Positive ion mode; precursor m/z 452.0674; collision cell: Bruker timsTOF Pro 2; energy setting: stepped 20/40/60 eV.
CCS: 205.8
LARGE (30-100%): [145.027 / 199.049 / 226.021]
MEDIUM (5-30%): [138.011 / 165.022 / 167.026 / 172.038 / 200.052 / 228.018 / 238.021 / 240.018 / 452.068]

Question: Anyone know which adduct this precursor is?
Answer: [M+H]+
Question: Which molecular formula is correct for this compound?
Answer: C18H13ClF3N7S
Question: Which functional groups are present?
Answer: thioether, benzene ring, trifluoromethyl, aryl chloride
Question: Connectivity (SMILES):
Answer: c1cc(C(F)(F)F)ccc1-n1nnnc1CSc1nnc(-c2ccccc2Cl)n1C
